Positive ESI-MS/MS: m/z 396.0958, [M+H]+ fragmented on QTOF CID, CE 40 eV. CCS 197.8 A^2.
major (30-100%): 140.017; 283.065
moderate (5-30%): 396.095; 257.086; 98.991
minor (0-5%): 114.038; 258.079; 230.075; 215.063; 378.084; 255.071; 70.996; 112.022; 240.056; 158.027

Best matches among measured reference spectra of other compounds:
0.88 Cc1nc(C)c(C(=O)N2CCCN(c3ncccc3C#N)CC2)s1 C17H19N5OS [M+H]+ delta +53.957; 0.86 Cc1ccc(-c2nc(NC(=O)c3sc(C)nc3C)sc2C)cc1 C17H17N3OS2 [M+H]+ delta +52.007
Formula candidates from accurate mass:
C19H17N5OS2 (+2.7 ppm), C21H15F2N3OS (-4.7 ppm), C12H14N9O5P (+7.5 ppm); 176 CHNOPSFCl formulas within 10 ppm
What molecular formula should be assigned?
C19H17N5OS2
Any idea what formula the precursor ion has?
C19H18N5OS2+
Exercise: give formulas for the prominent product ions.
283.065 C14H11N4OS+; 257.086 C13H13N4S+; 140.017 C6H6NOS+; 114.038 C5H8NS+
What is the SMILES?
Cc1nc(C(=O)Nc2nc(-c3ccccc3)c(-c3nccn3C)s2)c(C)s1
